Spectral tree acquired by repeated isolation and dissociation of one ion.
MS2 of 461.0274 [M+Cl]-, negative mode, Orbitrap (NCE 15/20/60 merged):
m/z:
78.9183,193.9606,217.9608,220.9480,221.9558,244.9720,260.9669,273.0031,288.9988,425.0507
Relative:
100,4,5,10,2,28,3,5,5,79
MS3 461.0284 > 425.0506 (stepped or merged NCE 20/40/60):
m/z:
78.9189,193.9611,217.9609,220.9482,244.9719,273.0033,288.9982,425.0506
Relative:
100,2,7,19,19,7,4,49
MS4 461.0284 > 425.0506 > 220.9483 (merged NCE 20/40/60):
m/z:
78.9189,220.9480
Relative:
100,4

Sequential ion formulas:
C21H19BrClN2O3- -(ClH)-> C21H18BrN2O3- -(C12H14NO2)-> C9H4BrNO-
- Elemental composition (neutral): C21H19BrN2O3
- Propose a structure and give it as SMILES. O=C(c1c[nH]c2ccc(Br)cc12)C1CCCN1C(=O)OCc1ccccc1
